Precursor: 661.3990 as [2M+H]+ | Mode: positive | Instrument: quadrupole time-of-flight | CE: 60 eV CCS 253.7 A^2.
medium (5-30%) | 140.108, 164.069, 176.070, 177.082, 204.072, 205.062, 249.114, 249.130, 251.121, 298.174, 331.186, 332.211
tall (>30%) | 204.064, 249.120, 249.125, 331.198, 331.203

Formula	C19H26N2O3
Smiles	C1CCCCC1N(CC)C(=O)COc1ccc2c(c1)NC(=O)CC2
Name	N-cyclohexyl-N-ethyl-2-[(2-oxo-1,2,3,4-tetrahydroquinolin-7-yl)oxy]acetamide
